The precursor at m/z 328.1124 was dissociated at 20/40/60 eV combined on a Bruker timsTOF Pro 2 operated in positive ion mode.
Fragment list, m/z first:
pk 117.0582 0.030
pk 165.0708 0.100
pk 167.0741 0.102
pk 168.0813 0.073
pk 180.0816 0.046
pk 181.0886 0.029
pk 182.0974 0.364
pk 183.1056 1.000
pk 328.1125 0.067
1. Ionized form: [M+H]+
2. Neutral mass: 327.1041
3. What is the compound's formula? C17H17N3O2S
4. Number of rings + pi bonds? 11
5. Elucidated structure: CN(c1ccccc1-c1ccccc1)S(=O)(=O)c1cn(C)cn1
